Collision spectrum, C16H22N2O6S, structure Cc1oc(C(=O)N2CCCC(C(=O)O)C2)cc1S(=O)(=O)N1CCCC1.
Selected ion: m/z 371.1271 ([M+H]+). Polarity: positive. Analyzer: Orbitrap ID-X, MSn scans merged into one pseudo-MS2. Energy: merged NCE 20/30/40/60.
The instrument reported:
over 30%: m/z 53.0385; 67.0541; 70.0649; 94.0650; 125.0231; 172.9903; 242.0482; 282.0433; 353.1165; 371.1271
5 to 30%: m/z 51.0229; 112.0756
